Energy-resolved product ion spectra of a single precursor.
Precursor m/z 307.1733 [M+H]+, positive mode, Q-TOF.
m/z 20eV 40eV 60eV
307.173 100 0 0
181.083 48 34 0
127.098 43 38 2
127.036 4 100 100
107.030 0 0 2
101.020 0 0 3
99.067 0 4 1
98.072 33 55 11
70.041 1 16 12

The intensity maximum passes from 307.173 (C16H21F2N4+) at low energy to 127.036 (C7H5F2+) at high energy.
Molecular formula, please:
C16H20F2N4
What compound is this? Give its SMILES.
CCn1nncc1CNC1(c2ccc(F)cc2F)CCCC1
